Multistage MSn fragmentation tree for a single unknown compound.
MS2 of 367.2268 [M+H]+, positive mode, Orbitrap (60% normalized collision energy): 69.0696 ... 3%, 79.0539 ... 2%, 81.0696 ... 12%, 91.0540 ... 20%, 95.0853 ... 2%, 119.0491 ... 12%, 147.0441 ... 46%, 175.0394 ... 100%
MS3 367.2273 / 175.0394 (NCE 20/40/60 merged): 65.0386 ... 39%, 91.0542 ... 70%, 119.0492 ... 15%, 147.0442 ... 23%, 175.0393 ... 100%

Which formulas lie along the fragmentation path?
C24H31O3+, minus C14H24 gives C10H7O3+
- Formula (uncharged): C24H30O3
- What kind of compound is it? Terpene lactones
- From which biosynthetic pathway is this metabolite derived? Shikimates and Phenylpropanoids > Coumarins > Simple coumarins
- SMILES: C(C)(C)=CCc1c(OCC=C(C)CCC=C(C)C)ccc2ccc(=O)oc12
- Common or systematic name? O-geranylosthenol
